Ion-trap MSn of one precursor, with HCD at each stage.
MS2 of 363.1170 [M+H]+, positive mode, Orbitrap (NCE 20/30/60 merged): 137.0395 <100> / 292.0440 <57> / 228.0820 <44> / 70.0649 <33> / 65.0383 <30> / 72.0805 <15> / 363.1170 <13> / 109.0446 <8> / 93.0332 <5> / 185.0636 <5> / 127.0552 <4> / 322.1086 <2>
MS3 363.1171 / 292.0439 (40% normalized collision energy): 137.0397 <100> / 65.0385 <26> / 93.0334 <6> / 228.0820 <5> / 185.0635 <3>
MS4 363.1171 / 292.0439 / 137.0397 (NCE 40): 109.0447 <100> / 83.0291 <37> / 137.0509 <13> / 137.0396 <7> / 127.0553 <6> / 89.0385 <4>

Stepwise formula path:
C18H20FN2O3S+, minus C4H9N gives C14H11FNO3S+, minus C6H5NO2S gives C8H6FO+
Formula: C18H19FN2O3S
Smiles: Cc1cc(C(=O)Nc2ccc(S(=O)(=O)N3CCCC3)cc2)ccc1F
